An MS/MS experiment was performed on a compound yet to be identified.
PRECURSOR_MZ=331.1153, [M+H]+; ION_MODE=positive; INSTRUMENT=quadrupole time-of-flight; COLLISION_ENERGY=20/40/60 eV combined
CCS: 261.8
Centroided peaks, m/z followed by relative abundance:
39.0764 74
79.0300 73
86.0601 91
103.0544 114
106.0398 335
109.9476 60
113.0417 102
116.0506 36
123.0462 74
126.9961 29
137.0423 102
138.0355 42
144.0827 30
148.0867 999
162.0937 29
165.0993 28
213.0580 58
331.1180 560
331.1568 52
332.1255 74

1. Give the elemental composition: C14H22N2O3S2
2. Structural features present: amide, sulfonamide, thiophene
3. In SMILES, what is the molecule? CNS(=O)(=O)CC(=O)N(Cc1cc2c(s1)CCC2)C(C)C
